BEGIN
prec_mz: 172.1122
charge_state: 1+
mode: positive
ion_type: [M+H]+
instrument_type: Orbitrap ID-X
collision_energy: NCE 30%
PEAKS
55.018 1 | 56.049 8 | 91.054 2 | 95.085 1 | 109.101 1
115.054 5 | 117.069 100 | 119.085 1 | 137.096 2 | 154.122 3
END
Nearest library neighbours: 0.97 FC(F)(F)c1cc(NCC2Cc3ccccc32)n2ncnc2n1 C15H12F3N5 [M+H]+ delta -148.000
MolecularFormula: C12H13N
Q: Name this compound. rasagiline
Translate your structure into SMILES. C#CCNC1CCc2ccccc21
